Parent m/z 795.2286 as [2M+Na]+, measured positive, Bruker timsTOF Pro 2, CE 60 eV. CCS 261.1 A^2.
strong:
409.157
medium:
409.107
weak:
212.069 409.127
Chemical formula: C19H16F2N4O3
